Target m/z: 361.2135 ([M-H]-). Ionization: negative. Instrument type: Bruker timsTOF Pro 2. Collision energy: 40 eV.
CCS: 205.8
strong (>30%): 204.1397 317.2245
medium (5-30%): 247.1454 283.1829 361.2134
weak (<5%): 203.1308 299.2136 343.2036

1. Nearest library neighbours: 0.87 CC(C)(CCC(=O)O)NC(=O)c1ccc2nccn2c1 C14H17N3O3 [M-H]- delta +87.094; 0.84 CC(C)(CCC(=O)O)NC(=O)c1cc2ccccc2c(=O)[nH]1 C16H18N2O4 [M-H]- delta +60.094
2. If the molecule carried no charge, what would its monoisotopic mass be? 362.2206
3. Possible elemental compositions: C20H30N2O4 (+0.6 ppm), C14H31N6O3P (+3.5 ppm), C15H30F4N2O3 (+4.2 ppm), C13H30ClF3N6 (+9.7 ppm); 31 CHNOPSFCl formulas within 10 ppm
4. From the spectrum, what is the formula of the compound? C20H30N2O4
5. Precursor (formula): C20H29N2O4-
6. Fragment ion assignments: 343.2036 C20H27N2O3-, 317.2245 C19H29N2O2-, 299.2136 C19H27N2O-, 283.1829 C18H23N2O-, 247.1454 C14H19N2O2-, 204.1397 C13H18NO-
7. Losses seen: H2O (water) to 343.2036; CO2 (carbon dioxide) to 317.2245
8. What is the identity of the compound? 4-({4-[(2,6-dimethylmorpholin-4-yl)methyl]phenyl}formamido)-4-methylpentanoic acid
9. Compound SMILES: CC1CN(Cc2ccc(C(=O)NC(C)(C)CCC(=O)O)cc2)CC(C)O1
